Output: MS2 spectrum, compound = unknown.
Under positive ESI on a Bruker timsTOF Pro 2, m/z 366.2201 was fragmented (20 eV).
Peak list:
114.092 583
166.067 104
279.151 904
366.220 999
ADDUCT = [M+H]+
NEUTRAL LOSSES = C4H9NO (morpholine) to 279.151
FORMULA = C19H28FN3O3
SMILES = N1(CC)CCOCC1C(=O)NCC(c1cccc(F)c1)N1CCOCC1
NAME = 4-ethyl-N-[2-(3-fluorophenyl)-2-(morpholin-4-yl)ethyl]morpholine-3-carboxamide
